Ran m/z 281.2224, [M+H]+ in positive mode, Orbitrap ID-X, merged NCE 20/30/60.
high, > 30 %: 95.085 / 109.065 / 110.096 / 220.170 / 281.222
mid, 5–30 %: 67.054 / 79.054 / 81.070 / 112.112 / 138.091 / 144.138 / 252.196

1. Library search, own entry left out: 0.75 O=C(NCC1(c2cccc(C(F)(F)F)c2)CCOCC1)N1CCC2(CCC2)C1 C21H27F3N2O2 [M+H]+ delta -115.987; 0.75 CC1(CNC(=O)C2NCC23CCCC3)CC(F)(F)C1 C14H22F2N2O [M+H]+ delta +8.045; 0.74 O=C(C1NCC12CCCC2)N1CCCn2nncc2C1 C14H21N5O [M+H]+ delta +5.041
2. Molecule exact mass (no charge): 280.2151
3. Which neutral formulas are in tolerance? C16H28N2O2 (+0.2 ppm), C9H28N8S (-2.3 ppm), C13H29FN2O3 (-3.9 ppm); 4 CHNOPSFCl formulas within 5 ppm
4. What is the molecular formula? C16H28N2O2
5. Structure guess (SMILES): COC1CCC(CNC(=O)C2NCC23CCCC3)CC1
